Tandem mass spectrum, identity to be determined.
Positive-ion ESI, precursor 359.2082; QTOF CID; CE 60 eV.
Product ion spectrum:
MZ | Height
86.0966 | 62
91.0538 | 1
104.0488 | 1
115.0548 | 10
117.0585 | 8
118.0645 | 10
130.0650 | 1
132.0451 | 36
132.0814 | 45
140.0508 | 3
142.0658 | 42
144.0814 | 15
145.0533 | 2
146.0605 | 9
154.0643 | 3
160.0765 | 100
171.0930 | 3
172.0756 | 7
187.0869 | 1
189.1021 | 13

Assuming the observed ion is [M+H]+, M is 359.2082 - 1.0073 = 358.2009 Da.
Got 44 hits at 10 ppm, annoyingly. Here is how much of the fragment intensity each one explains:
C19H26N4O3 +1.2 ppm, 100%
C12H23FN10O2 +5.5 ppm, 87%
C17H23FN8 -5.7 ppm, 100%
C19H26F4N2 -6.4 ppm, 86%
C15H22N10O +8.7 ppm, 100%
Both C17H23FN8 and C19H26N4O3 rationalize the MS/MS pattern to the same extent, and the correct formula is C19H26N4O3 (+1.2 ppm, RDBE 9).
Top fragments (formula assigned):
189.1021 C11H13N2O+, loss of C8H14N2O2
160.0765 C10H10NO+, loss of C9H17N3O2
144.0814 C10H10N+, loss of C9H17N3O3
142.0658 C10H8N+, loss of C9H19N3O3
132.0814 C9H10N+, loss of C10H17N3O3
132.0451 C8H6NO+, loss of C11H21N3O2
86.0966 C5H12N+, loss of C14H15N3O3; leucine/isoleucine immonium
Putative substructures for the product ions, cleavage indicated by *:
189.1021 *N1CCC2(C1)C(=O)Nc1ccccc12
132.0451 *C1(*)C(=O)Nc2ccccc21
86.0966 *NC(*)CC(C)C
It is 2-amino-N-[(2S)-4-methyl-1-oxo-1-{2-oxo-1,2-dihydrospiro[indole-3,3'-pyrrolidin]-1'-yl}pentan-2-yl]acetamide, C19H26N4O3; SMILES string CC(C)CC(NC(=O)CN)C(=O)N1CCC2(C1)C(=O)Nc1ccccc12.
